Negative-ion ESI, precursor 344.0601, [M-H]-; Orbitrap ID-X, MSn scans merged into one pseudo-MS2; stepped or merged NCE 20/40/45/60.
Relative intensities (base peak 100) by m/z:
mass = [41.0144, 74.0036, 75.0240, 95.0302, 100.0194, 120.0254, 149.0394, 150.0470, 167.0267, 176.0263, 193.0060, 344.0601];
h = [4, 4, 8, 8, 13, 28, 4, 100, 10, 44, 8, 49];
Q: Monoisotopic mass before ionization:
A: 345.0680
Q: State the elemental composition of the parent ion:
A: C17H12ClFN3O2-
Q: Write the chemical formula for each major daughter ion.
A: 176.0263 C8H3FN3O-; 150.0470 C7H5FN3-; 120.0254 C7H3FN-
Q: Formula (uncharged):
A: C17H13ClFN3O2
Q: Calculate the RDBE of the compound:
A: 12
Q: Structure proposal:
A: O=C(Nc1n[nH]c2ccc(F)cc12)C1CCOc2ccc(Cl)cc21
